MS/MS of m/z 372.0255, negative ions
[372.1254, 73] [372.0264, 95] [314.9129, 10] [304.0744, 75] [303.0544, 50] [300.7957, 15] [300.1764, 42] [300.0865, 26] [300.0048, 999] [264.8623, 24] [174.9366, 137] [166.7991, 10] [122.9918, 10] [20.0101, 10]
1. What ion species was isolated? [M-H]-
2. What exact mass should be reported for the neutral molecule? 373.0325
3. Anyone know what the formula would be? C15H17BrFNO4
4. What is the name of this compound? 3-[1-(4-bromo-3-fluorophenyl)-N-[(oxolan-2-yl)methyl]formamido]propanoic acid
5. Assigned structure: Brc1ccc(C(=O)N(CCC(=O)O)CC2CCCO2)cc1F
6. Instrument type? Bruker timsTOF Pro 2
7. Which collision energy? 20 eV
8. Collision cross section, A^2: 187.6
